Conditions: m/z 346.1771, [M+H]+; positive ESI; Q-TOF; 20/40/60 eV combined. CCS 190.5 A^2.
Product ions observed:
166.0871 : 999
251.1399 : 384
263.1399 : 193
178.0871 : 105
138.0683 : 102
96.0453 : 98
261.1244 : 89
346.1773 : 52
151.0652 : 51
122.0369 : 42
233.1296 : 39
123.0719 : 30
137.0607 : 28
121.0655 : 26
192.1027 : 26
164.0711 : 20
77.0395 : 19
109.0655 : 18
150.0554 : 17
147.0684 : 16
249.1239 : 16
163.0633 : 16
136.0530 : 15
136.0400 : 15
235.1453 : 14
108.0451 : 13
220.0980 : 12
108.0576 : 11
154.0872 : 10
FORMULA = C18H23N3O4
SMILES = COc1cc(OC)cc(N2CCC(N(C)Cc3cnoc3C)C2=O)c1
